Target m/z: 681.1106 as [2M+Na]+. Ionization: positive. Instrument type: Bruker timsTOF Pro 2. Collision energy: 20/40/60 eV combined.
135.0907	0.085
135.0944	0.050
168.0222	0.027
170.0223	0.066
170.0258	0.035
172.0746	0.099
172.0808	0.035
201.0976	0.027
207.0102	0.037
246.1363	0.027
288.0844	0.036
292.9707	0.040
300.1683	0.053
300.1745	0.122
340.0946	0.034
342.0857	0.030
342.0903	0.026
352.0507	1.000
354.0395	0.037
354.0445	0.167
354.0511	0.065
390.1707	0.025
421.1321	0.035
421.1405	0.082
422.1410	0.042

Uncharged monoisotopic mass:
329.0601
Which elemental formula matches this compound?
C13H16ClN3O3S
Substance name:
2-({6-chloroimidazo[1,2-a]pyridin-2-yl}methanesulfonyl)-N-(propan-2-yl)acetamide
Can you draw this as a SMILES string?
CC(C)NC(=O)CS(=O)(=O)Cc1cn2cc(Cl)ccc2n1
